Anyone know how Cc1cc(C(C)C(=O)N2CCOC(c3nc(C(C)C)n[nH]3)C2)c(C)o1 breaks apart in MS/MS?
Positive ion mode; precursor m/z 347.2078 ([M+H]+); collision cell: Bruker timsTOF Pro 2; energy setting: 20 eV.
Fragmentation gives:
(123.0808 36)  (151.0755 80)
(194.1183 3)  (197.1400 59)
(274.1561 4)  (276.1710 4)
(329.1982 3)  (347.2086 100)
Ion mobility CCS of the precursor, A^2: 182.0
